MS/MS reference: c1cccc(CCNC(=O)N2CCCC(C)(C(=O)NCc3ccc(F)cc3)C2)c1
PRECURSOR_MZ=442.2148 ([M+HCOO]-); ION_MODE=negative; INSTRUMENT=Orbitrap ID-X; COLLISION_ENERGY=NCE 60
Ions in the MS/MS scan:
mz	RA
249.1408	1.000
44.9977	0.383
180.0827	0.134
